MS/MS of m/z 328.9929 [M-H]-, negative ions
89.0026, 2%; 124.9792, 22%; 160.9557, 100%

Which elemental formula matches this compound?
C13H12Cl2N2O2S
Rings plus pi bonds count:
8
What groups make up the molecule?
amide; benzene ring; thiazole; aryl chloride
Name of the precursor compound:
4-(2,4-dichlorophenoxy)-N-(1,3-thiazol-2-yl)butanamide
Translate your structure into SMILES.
O=C(CCCOc1ccc(Cl)cc1Cl)Nc1nccs1
Instrument:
Orbitrap ID-X
CE:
NCE 60
